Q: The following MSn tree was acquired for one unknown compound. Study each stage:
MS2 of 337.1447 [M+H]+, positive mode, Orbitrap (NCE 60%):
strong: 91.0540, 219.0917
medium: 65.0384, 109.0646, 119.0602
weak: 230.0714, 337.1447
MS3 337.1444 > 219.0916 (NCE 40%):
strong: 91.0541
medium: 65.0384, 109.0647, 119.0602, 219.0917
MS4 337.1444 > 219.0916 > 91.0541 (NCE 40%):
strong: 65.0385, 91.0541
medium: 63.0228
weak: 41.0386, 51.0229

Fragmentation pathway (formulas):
C22H17N4+ -(C7H6N2)-> C15H11N2+ -(C8H4N2)-> C7H7+
{"formula": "C22H16N4", "smiles": "Cc1ccc(-c2nnc(-n3cnc4ccccc43)c3ccccc23)cc1"}
